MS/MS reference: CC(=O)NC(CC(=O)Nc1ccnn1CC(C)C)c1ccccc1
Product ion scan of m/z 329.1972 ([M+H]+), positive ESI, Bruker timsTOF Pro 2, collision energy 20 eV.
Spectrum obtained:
# m/z, интенсивность, отнесение
84.056, 0.031, C3H6N3+
106.066, 0.092, C7H8N+
131.050, 0.249, C9H7O+
140.119, 1.000, C7H14N3+
148.076, 0.472, C9H10NO+
166.098, 0.125, C8H12N3O+
182.130, 0.039, C9H16N3O+
190.087, 0.259, C11H12NO2+
214.098, 0.106, C12H12N3O+
228.151, 0.055, C14H18N3+
270.161, 0.571, C16H20N3O+
329.198, 0.582, C18H25N4O2+
CCS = 182.2
